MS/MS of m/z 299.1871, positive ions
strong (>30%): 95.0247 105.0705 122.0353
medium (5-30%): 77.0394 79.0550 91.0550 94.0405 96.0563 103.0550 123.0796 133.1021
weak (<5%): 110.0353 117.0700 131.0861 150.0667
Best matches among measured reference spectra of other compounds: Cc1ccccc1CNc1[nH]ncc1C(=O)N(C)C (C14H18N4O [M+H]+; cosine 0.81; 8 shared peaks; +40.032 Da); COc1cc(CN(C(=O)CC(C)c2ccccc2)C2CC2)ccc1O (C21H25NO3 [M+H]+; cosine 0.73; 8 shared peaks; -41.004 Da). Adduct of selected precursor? [M+H]+. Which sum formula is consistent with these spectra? C17H22N4O. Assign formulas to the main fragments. 122.0353 C5H4N3O+; 105.0705 C8H9+; 95.0247 C4H3N2O+. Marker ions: 91.0550 = benzyl/tropylium, 77.0394 = phenyl. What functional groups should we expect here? amide; benzene ring; pyrazole. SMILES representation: CCc1ccc(CCNC(=O)c2cnn3c2NCCC3)cc1. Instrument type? Bruker timsTOF Pro 2. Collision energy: 60 eV. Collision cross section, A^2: 178.6.
